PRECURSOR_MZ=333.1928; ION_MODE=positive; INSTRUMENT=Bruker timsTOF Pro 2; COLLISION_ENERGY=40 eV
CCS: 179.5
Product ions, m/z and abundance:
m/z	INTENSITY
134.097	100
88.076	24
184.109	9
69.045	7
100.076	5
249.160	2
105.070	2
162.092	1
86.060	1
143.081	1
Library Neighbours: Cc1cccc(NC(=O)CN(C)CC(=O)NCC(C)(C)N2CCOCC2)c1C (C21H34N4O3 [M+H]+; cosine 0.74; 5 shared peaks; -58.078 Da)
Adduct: [M+H]+
Formula: C17H24N4O3
Fragments: 184.109 C8H14N3O2+; 134.097 C9H12N+; 88.076 C4H10NO+
Smiles: COCCN(CC(=O)Nc1cccc(C)c1C)Cc1nc(C)no1
